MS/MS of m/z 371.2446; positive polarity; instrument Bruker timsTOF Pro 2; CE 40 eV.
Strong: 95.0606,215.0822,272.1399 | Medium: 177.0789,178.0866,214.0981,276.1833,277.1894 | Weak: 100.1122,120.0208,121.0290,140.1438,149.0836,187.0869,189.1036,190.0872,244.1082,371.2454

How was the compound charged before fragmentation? [M+H]+. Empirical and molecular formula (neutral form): C21H30N4O2. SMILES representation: CC1CCCCN1CCCNC(=O)c1ccc(OCc2nccn2C)cc1.
